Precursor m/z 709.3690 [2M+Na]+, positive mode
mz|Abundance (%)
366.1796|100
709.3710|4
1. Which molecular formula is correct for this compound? C19H25N3O3
2. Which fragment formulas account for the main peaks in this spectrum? 366.1796 C19H25N3NaO3+
3. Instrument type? Bruker timsTOF Pro 2
4. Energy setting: 20 eV
5. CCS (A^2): 272.7
